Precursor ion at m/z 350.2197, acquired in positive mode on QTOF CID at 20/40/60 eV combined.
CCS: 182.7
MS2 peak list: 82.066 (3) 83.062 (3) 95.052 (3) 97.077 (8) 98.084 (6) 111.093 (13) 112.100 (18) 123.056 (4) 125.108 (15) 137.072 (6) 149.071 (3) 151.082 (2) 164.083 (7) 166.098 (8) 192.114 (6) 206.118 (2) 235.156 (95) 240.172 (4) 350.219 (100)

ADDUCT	[M+H]+
FORMULA	C17H27N5O3
FRAGMENTS	235.156 C12H19N4O+, 125.108 C7H13N2+, 112.100 C6H12N2+, 111.093 C6H11N2+, 97.077 C5H9N2+
SMILES	COc1ccc(CN2CCN(C(C)C(=O)N3CCOCC3)CC2)nn1
NAME	2-{4-[(6-methoxypyridazin-3-yl)methyl]piperazin-1-yl}-1-(morpholin-4-yl)propan-1-one
